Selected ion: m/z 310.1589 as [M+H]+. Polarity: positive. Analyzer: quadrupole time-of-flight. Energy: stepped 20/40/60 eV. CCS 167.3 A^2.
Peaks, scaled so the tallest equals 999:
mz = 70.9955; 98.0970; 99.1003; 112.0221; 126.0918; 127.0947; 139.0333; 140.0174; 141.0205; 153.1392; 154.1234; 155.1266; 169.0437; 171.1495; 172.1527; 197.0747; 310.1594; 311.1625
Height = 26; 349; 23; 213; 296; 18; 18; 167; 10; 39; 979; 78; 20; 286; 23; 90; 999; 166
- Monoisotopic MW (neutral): 309.1511
- What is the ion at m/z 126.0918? C7H12NO+
- Best-fit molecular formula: C15H23N3O2S
- Total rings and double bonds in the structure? 6
- Which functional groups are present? amide; lactam; thiazole
- SMILES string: Cc1nc(CC(=O)NCCCN2CCCCCC2=O)cs1
